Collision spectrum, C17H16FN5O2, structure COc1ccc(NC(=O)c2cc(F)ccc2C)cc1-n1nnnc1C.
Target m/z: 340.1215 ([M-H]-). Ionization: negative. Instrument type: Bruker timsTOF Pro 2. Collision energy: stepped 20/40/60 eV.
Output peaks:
119.0256 : 33
133.0411 : 12
160.0517 : 100
172.0513 : 21
173.0294 : 15
253.0777 : 10
271.0886 : 15
280.0886 : 8
282.0718 : 37
297.0920 : 89
325.0974 : 27
340.1215 : 96
